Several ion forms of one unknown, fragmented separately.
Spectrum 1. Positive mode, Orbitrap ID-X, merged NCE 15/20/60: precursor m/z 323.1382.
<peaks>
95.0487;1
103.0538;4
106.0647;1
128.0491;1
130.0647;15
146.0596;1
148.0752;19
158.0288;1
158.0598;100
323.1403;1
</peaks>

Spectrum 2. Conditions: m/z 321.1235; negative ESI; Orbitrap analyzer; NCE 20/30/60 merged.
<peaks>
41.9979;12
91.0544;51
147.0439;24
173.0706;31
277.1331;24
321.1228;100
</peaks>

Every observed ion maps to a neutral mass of 322.1309 from 323.1382 as [M+H]+; 322.1308 from 321.1235 as [M-H]-.
formula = C19H18N2O3
fragments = from the [M-H]- precursor, 277.1331 C18H17N2O-; 173.0706 C10H9N2O-; 147.0439 C9H7O2-; 91.0544 C7H7-; 41.9979 CNO-
class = Organic acids and derivatives / Carboxylic acids and derivatives
name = EiM08-36796
smiles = Cn1ccc2cc(C(=O)NC(Cc3ccccc3)C(=O)O)ccc21
